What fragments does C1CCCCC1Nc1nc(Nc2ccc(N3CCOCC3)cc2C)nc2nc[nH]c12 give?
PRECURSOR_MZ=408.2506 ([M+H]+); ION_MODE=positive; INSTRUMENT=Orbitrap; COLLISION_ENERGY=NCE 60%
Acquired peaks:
mz <- c(177.115, 326.173, 176.107, 119.073, 55.054, 311.149, 239.104, 309.146)
intensity <- c(100, 62, 52, 21, 13, 11, 11, 9)
ion <- c("C11H15NO+", "C16H20N7O+", "C11H14NO+", "C8H9N+", "C4H7+", "C15H17N7O+", "C12H11N6+", "C16H17N6O+")
